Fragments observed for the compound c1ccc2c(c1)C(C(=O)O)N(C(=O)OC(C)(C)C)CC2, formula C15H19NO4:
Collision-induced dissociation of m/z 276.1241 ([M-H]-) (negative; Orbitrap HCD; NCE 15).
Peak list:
Mz 73.0653 Int 6 = C4H9O-
Mz 117.0551 Int 6
Mz 119.0496 Int 10 = C8H7O-
Mz 130.0655 Int 10 = C9H8N-
Mz 146.0604 Int 100 = C9H8NO-
Mz 175.0630 Int 11 = C10H9NO2-
Mz 232.1333 Int 10 = C14H18NO2-
Mz 246.1127 Int 5 = C14H16NO3-
